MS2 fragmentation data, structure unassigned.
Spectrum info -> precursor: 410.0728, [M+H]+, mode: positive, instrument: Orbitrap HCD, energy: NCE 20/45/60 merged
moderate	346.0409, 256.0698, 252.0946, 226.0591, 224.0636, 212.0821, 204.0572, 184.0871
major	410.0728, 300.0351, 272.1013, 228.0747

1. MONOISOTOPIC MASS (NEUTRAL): 409.0651
2. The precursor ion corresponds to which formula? C14H16F3N3O6P+
3. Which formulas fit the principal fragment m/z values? 272.1013 C12H13F3N3O+; 212.0821 C12H10N3O+
4. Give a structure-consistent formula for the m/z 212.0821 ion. C12H10N3O+
5. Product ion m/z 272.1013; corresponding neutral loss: C2H3O5P
6. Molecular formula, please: C14H15F3N3O6P
7. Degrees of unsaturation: 8
8. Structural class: Benzodiazines
9. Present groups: aniline nitrogen, benzene ring, morpholine, trifluoromethyl
10. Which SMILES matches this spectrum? O=c1[nH]c2cc(C(F)(F)F)c(N3CCOCC3)cc2n(CP(=O)(O)O)c1=O
11. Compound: Fanapanel
